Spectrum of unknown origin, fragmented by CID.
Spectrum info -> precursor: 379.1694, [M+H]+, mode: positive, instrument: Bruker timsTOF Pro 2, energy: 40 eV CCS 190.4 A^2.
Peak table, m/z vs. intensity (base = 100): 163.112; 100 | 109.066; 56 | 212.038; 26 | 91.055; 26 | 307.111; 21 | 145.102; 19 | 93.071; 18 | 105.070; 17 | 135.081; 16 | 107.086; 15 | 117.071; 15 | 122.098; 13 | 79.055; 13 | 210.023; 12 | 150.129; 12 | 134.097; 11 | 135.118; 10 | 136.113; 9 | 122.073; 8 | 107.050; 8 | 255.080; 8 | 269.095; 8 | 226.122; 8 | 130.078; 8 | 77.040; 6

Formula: C19H26N2O4S. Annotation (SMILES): CCc1ccc(C2CCCCN2CCOc2ccc(S(N)(=O)=O)cc2)o1.
